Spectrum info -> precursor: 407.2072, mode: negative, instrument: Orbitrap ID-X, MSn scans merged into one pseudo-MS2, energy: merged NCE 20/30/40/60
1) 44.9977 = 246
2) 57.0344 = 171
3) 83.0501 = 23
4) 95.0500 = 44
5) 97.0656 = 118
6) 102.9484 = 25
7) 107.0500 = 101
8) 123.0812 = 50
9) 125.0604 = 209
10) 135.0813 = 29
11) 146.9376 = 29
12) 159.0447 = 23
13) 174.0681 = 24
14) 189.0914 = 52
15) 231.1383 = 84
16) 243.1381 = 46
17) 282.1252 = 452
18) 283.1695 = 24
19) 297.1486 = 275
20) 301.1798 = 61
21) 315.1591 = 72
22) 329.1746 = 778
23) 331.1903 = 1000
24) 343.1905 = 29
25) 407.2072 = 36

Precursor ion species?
[M+HCOO]-
Which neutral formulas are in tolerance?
C21H30O5 (-0.9 ppm), C17H26F4N4 (-1.0 ppm), C16H30F4O4 (+2.7 ppm), C12H29F3N6OS (+4.0 ppm); 17 CHNOPSFCl formulas within 5 ppm
What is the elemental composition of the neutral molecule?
C21H30O5
For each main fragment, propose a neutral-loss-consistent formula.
331.1903 C20H27O4-, 329.1746 C20H25O4-, 282.1252 C18H18O3-
What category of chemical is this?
Steroids and steroid derivatives / Hydroxysteroids
To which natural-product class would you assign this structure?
Terpenoids; Steroids
SMILES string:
CC12CCC(=O)C=C1CCC1C2C(O)CC2(C)C1CCC2(O)C(=O)CO
Structure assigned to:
hydrocortisone
